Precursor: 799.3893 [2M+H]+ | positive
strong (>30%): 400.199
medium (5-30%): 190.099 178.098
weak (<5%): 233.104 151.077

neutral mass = 399.1907
formula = C20H25N5O4
smiles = COc1ccc(CNC(=O)NCc2c(C)nc3c(c2C)c(=O)[nH]n3C)cc1OC
instrument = Bruker timsTOF Pro 2
collision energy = 20/40/60 eV combined
ccs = 253.4
